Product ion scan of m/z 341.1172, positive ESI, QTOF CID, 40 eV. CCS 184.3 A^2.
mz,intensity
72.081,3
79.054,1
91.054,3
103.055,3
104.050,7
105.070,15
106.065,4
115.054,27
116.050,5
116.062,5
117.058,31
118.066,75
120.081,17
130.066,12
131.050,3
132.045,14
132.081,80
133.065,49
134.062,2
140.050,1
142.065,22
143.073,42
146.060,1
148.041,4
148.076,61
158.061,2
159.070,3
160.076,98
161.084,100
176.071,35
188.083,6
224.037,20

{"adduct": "[M+H]+", "formula": "C15H20N2O5S", "precursor_ion": "C15H21N2O5S+", "fragments": "161.084 C10H11NO+; 160.076 C10H10NO+; 148.076 C9H10NO+; 143.073 C10H9N+; 132.081 C9H10N+; 118.066 C8H8N+; 117.058 C8H7N+; 115.054 C9H7+", "smiles": "CCCN(CC(=O)O)S(=O)(=O)c1ccc2c(c1)CCCC(=O)N2"}
